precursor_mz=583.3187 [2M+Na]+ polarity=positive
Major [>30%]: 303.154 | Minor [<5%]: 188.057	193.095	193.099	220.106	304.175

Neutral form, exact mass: 280.1648
Molecular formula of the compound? C12H20N6O2
Which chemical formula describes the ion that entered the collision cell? C24H40N12NaO4+
Write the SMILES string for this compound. C1CC1n1nnnc1CNC(=O)N1CCCOC(C)C1
MS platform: Bruker timsTOF Pro 2
Energy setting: 40 eV
CCS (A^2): 230.4
